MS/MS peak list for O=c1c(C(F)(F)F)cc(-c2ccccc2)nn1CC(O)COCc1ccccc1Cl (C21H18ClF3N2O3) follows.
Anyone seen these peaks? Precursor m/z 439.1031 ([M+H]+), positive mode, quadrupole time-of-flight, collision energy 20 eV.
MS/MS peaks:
```text
125.0162 999
297.0851 482
439.1039 122 (C21H19ClF3N2O3+)
421.0926 64 (C21H17ClF3N2O2+)
241.0581 49 (C11H8F3N2O+)
313.0807 25
```
CCS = 188.0
